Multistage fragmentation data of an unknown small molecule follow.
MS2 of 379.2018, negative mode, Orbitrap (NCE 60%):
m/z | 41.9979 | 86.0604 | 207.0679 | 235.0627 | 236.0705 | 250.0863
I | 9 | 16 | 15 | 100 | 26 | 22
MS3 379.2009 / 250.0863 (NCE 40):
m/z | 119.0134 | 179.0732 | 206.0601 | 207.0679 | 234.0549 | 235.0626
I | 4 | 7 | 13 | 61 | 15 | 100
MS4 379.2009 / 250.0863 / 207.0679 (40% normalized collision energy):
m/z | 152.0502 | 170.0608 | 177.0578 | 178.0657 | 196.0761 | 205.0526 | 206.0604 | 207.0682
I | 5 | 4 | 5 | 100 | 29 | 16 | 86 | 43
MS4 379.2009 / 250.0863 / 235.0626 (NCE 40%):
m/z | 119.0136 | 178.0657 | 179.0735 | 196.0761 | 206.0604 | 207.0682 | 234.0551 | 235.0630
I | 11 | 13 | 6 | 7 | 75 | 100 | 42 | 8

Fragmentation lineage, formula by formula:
C23H27N2O3-, minus C7H15NO gives C16H12NO2-, minus C2H3O gives C14H9NO-
C23H27N2O3-, minus C7H15NO gives C16H12NO2-, minus CH3 gives C15H9NO2-
Which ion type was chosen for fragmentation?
[M-H]-
Assigned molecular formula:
C23H28N2O3
SMILES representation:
CCCC(=O)NCC(c1ccc(OCC)c(OC)c1)c1c[nH]c2ccccc12
